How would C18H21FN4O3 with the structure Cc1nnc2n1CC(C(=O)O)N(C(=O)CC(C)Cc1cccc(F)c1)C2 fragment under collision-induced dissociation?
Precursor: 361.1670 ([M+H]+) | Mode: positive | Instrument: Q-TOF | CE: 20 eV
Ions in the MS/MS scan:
109.0448(77)[C7H6F+]  139.0985(558)  179.0870(161)[C11H12FO+]  183.0857(176)[C7H11N4O2+]  183.0892(341)  317.1754(44)[C17H22FN4O+]  343.1554(82)[C18H20FN4O2+]  361.1668(1000)[C18H22FN4O3+]
